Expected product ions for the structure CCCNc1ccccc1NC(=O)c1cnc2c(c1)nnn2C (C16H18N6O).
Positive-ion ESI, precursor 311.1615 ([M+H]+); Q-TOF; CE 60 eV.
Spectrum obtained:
	78.034 / 100
	105.045 / 82 (C6H5N2+)
	133.040 / 68 (C7H5N2O+)
	64.018 / 52
	106.029 / 49
	93.021 / 29
	118.016 / 23
	119.060 / 11 (C7H7N2+)
	121.076 / 11 (C7H9N2+)
	208.074 / 9
	181.064 / 8
	79.018 / 7
	94.065 / 6 (C6H8N+)
	79.029 / 4
	92.049 / 3 (C6H6N+)
	207.067 / 3
	194.073 / 3
	156.069 / 2
	77.038 / 2 (C6H5+)
	92.013 / 2
Ion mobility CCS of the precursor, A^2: 177.9
